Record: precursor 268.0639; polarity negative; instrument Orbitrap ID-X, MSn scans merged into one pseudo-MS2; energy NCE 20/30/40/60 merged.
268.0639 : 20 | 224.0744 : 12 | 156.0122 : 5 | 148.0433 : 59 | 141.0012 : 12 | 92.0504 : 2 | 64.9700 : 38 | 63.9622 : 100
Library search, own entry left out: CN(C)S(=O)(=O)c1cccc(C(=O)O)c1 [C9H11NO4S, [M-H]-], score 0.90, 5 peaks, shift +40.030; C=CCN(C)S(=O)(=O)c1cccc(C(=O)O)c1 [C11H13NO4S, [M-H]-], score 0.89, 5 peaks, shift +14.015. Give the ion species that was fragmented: [M-H]-. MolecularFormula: C12H15NO4S. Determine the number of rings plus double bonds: 6. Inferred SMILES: O=C(O)c1cccc(S(=O)(=O)N2CCCCC2)c1.
